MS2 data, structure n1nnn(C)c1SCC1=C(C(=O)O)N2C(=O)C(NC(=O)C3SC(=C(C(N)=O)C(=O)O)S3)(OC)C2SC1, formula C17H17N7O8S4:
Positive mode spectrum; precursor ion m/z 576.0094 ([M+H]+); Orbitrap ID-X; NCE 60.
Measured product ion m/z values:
Dominant (30-100%)	102.967
Intermediate (5-30%)	58.995	84.974	110.006	110.060	112.021	137.071	138.079	145.973	157.019	171.059	189.963	197.038
Minor (0-5%)	122.047	139.032	169.043
